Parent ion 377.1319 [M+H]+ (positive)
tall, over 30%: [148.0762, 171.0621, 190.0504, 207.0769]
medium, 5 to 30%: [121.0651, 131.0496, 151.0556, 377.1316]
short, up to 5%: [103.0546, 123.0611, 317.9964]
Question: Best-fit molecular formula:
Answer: C19H18F2N2O4
Question: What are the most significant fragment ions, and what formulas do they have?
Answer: 207.0769 C10H11N2O3+; 190.0504 C10H8NO3+; 171.0621 C9H9F2O+; 151.0556 C9H8FO+; 148.0762 C9H10NO+; 131.0496 C9H7O+; 121.0651 C8H9O+
Question: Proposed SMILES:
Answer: c1ccc(N2CCOC2=O)cc1C(=O)NC(C)c1ccccc1OC(F)F
Question: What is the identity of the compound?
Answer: N-{1-[2-(difluoromethoxy)phenyl]ethyl}-3-(2-oxo-1,3-oxazolidin-3-yl)benzamide
Question: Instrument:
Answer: Bruker timsTOF Pro 2
Question: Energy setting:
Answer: 20 eV
Question: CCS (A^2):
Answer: 186.2
